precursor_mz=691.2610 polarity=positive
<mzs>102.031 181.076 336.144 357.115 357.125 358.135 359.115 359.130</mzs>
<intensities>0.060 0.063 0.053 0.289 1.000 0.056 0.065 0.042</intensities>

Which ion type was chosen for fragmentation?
[2M+Na]+
So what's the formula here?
C17H22N2O3S
Q: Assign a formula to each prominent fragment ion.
357.125 C17H22N2NaO3S+; 102.031 C5H5NNa+
SMILES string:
CCOc1ccc(C(C)C)cc1S(=O)(=O)NCc1ccccn1
Instrument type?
Bruker timsTOF Pro 2
Collision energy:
60 eV
CCS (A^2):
266.1
